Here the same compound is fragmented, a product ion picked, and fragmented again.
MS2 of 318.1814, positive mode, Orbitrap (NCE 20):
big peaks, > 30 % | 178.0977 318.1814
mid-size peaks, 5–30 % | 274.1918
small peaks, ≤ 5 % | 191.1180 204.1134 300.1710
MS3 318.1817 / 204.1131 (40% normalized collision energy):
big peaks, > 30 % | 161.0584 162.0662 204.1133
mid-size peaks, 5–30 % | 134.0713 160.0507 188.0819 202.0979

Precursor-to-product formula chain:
C17H24N3O3+, minus C6H10O2 gives C11H14N3O+
Adduct: [M+H]+
Formula: C17H23N3O3
Smiles: CC(C)Cc1ncc(NC(=O)C2(C(=O)O)CC3(CCC3)C2)cn1
